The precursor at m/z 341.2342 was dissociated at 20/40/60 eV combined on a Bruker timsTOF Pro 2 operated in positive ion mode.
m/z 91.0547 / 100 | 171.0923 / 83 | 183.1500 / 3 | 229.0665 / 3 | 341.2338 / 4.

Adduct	[M+H]+
Formula	C20H28N4O
Precursor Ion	C20H29N4O+
Fragments	171.0923 C11H11N2+, 91.0547 C7H7+
Diagnostic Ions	91.0547 = benzyl/tropylium
Groups	amide, secondary amine, benzene ring, pyrazole
Name	3-{[(1-benzyl-1H-pyrazol-4-yl)methyl]amino}-N-cyclohexylpropanamide
Smiles	c1ccc(Cn2cc(CNCCC(=O)NC3CCCCC3)cn2)cc1
